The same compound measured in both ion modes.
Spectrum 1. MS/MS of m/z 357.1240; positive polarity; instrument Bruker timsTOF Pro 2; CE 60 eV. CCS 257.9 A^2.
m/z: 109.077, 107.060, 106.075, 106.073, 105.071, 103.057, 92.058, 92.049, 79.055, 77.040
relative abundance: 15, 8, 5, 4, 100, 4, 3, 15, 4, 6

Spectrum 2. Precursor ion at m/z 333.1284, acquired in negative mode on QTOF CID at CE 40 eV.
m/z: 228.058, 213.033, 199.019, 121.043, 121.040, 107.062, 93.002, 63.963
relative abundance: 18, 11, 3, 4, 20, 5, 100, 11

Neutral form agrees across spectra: 334.1348 from 357.1240 as [M+Na]+; 334.1357 from 333.1284 as [M-H]-.
FORMULA: C17H22N2O3S
FRAGMENTS: from the [M-H]- precursor, 213.033 C8H9N2O3S-; 107.062 C6H7N2-; 93.002 C2H5O2S-; 63.963 O2S-
SMILES: CCS(=O)(=O)Nc1ccc(NC(C)c2ccccc2)cc1OC
